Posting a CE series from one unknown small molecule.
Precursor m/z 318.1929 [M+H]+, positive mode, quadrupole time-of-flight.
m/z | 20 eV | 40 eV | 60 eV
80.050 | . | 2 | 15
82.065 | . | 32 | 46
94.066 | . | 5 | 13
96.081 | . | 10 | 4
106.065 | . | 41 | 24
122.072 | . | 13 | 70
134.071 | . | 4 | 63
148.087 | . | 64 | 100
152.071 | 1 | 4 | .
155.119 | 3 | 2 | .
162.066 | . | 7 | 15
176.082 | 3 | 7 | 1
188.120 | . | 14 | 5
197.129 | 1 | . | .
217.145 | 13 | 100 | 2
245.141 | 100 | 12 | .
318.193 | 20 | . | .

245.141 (C13H17N4O+) is most intense at low collision energy but is overtaken by 148.087 (C8H10N3+) at high collision energy.
Question: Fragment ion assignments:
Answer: 245.141 C13H17N4O+, 217.145 C12H17N4+, 162.066 C8H8N3O+, 148.087 C8H10N3+, 134.071 C7H8N3+, 122.072 C6H8N3+, 106.065 C7H8N+, 96.081 C6H10N+
Question: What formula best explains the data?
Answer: C16H23N5O2
Question: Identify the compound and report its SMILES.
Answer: n1cc(-c2cc(CN3CCCC3C(=O)N(C)C)on2)c(C)n1C
